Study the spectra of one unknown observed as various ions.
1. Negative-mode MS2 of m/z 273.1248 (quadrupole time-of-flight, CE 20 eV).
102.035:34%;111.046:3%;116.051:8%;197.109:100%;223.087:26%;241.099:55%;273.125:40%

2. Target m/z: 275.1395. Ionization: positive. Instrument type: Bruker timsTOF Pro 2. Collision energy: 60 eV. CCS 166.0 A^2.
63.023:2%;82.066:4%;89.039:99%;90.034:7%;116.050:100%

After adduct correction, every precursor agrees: 274.1321 from 273.1248 as [M-H]-, 274.1322 from 275.1395 as [M+H]+.
FORMULA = C15H18N2O3
FRAGMENTS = from the [M+H]+ precursor, 116.050 C8H6N+, 90.034 C6H4N+, 89.039 C7H5+, 82.066 C5H8N+
SMILES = COCC1(C(=O)O)CCCN1Cc1ccc(C#N)cc1
